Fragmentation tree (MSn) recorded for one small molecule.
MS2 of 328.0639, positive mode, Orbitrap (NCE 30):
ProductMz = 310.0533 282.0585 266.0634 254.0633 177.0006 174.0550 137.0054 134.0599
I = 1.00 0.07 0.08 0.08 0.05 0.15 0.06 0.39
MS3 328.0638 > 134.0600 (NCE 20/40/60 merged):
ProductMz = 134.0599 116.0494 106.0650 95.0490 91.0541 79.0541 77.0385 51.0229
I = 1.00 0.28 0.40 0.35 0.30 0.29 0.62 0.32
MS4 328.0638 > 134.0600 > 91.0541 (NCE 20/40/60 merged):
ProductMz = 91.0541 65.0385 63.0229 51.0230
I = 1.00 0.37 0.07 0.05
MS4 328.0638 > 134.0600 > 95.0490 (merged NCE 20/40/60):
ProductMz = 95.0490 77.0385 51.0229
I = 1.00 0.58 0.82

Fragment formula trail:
C17H14NO4S+ -(C9H6O3S)-> C8H8NO+ -(CHNO)-> C7H7+
C17H14NO4S+ -(C9H6O3S)-> C8H8NO+ -(C2HN)-> C6H7O+
ADDUCT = [M+H]+
FORMULA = C17H13NO4S
SMILES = c1ccc(C(=O)O)c(Sc2c(O)c3ccccc3n(C)c2=O)c1
